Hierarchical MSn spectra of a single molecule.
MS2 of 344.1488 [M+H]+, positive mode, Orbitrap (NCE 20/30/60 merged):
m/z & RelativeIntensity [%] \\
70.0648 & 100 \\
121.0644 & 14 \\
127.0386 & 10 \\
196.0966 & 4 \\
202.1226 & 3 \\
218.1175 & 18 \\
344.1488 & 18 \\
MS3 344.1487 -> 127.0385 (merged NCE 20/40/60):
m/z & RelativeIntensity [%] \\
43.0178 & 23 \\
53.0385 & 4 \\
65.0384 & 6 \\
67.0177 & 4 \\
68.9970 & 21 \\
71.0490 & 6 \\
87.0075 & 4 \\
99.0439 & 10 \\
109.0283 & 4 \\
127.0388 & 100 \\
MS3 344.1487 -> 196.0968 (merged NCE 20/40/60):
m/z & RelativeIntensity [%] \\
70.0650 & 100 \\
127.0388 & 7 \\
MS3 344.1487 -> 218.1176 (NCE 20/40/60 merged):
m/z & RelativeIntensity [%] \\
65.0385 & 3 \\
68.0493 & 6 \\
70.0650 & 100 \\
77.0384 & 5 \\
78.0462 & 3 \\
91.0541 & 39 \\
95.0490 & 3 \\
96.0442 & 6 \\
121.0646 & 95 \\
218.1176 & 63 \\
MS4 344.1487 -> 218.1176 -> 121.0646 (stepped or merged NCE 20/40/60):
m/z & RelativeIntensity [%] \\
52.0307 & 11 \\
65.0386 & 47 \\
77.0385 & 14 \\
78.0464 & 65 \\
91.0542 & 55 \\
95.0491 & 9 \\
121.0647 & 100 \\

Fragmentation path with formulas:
C19H22NO5+ -(C13H15NO2)-> C6H7O3+
C19H22NO5+ -(C9H8O2)-> C10H14NO3+
C19H22NO5+ -(C6H6O3)-> C13H16NO2+ -(C5H7NO)-> C8H9O+
{"formula": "C19H21NO5", "smiles": "COc1cccc(CC(=O)N2CCC(Oc3cc(C)oc(=O)c3)C2)c1"}
